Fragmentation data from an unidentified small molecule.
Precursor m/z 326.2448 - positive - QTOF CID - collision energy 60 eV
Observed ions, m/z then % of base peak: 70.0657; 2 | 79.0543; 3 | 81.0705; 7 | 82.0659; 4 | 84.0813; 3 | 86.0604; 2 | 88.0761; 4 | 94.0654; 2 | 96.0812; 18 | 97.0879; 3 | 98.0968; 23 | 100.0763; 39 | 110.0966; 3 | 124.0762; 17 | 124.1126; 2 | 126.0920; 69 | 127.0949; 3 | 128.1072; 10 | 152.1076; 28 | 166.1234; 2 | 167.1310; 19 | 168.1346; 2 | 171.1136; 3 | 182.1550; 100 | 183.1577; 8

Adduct [M+H]+ -> M = 326.2448 - 1.0073 = 325.2375 Da
Mass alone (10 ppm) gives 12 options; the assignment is C17H31N3O3, error +3.0 ppm, RDBE 4.
Fragments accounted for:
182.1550 C11H20NO+, loss of C6H12N2O2
152.1076 C9H14NO+, loss of C8H18N2O2
126.0920 C7H12NO+, loss of C10H20N2O2
100.0763 C5H10NO+, loss of C12H22N2O2; methylene-morpholinium
98.0968 C6H12N+, loss of C11H20N2O3
Interpreted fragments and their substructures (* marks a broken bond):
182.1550 *CCN(CC(*)(C)C)C(=O)C(C)(C)C
152.1076 *N(CC(*)(C)C)C(=O)C(C)(C)C
100.0763 *N(*)C(=O)C(C)(C)C
Hence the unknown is C1COCCN1C(=O)CN1CCN(C(=O)C(C)(C)C)CC1(C)C, corresponding to C17H31N3O3.
